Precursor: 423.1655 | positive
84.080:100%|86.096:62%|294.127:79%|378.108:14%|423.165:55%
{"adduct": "[M+H]+", "candidate_formulas": "C20H24F2N4O2S (-1.4 ppm), C14H32ClFN4O3S2 (-1.5 ppm), C26H22N4S (+4.0 ppm), C17H25F3N4O3S (-4.1 ppm); 97 CHNOPSFCl formulas within 5 ppm", "formula": "C20H24F2N4O2S", "fragments": "378.108 C18H18F2N3O2S+; 294.127 C14H20N3O2S+; 86.096 C5H12N+; 84.080 C5H10N+", "smiles": "CN(C)CCCn1c2c(c(SCC(=O)Nc3ccc(F)cc3F)nc1=O)CCC2", "instrument": "Orbitrap ID-X", "collision_energy": "20% (normalized)"}
